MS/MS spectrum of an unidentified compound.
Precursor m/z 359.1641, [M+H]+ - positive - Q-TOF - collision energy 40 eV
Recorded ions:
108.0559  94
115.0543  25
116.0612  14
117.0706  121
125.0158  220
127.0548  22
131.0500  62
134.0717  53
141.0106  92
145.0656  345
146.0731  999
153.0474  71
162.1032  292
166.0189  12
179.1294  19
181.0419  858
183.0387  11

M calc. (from [M+H]+): 359.1641 - 1.0073 = 358.1568 Da
75 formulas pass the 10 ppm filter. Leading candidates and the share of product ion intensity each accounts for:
C14H20F2N6O3 +0.9 ppm, 100%
C17H22N6OS -2.1 ppm, 100%
C19H23ClN4O +2.2 ppm, 100%
Equally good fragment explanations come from C19H23ClN4O and C14H20F2N6O3. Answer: C19H23ClN4O, with +2.2 ppm error and RDBE 10.
Given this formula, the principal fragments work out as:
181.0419 C10H10ClO+, loss of C9H14N4
162.1032 C9H12N3+, loss of C10H12ClNO
153.0474 C9H10Cl+, loss of C10H14N4O
145.0656 C10H9O+, loss of C9H15ClN4
141.0106 C7H6ClO+, loss of C12H18N4
131.0500 C9H7O+, loss of C10H17ClN4
125.0158 C7H6Cl+, loss of C12H18N4O; chlorobenzyl
117.0706 C9H9+, loss of C10H15ClN4O
108.0559 C5H6N3+, loss of C14H18ClNO
Substructures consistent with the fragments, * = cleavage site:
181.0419 *C1CCCOc2c(Cl)cccc21
162.1032 *C1CCN(c2ncccn2)CC1
145.0656 *c1cccc2c1OCCCC2*
141.0106 *COc1c(*)cccc1Cl
Result: N-(9-chloro-2,3,4,5-tetrahydro-1-benzoxepin-5-yl)-1-(pyrimidin-2-yl)piperidin-4-amine | C19H23ClN4O | Clc1cccc2c1OCCCC2NC1CCN(c2ncccn2)CC1
